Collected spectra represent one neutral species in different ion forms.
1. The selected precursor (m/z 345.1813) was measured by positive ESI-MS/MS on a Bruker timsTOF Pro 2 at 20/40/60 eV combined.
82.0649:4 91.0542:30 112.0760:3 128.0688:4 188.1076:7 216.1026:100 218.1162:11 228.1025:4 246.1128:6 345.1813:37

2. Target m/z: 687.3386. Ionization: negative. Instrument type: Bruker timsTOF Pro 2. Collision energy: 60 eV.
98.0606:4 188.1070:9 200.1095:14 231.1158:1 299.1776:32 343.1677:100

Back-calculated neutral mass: 344.1740 from 345.1813 as [M+H]+, 344.1729 from 687.3386 as [2M-H]-.
- Which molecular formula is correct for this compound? C19H24N2O4
- Key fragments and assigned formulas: from the [2M-H]- precursor, 343.1677 C19H23N2O4-, 299.1776 C18H23N2O2-, 200.1095 C13H14NO-, 188.1070 C12H14NO-, 98.0606 C5H8NO-
- SMILES: O=C(O)C1CCN(C(=O)c2ccc(CN3CCCCC3=O)cc2)CC1
